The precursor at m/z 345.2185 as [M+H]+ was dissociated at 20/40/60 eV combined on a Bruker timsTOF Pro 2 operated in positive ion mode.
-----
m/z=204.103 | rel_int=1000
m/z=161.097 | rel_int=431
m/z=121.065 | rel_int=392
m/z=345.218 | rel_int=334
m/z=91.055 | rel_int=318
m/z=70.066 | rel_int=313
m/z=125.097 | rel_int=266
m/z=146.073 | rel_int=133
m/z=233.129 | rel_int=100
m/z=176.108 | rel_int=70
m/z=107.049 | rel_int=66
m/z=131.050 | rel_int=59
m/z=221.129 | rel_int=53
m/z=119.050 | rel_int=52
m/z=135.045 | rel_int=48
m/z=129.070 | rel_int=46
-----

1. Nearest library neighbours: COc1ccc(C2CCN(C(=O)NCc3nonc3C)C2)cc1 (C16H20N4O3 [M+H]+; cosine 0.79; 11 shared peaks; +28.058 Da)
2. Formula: C20H28N2O3
3. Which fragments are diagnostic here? 91.055 = benzyl/tropylium; 70.066 = pyrrolinium (proline/pyrrolidine immonium)
4. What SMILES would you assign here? C=C(C)C1OCCC1CNC(=O)N1CCCC1c1ccccc1OC
